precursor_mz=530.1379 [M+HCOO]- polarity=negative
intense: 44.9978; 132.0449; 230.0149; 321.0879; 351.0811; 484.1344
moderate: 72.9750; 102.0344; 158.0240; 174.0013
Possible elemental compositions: C24H25Cl2N5O2 (+2.4 ppm), C27H23N3O4S (-2.5 ppm), C12H24F5N9O2S2 (-3.6 ppm), C23H26ClF2NO6 (-4.1 ppm); 177 CHNOPSFCl formulas within 5 ppm. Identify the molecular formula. C27H23N3O4S. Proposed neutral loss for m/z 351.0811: C9H9NO3. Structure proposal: COc1cccc(Cn2c(SCC(=O)NCc3ccccc3)nc3c(oc4ccccc43)c2=O)c1. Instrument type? Orbitrap ID-X. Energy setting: stepped or merged NCE 15/20/60.
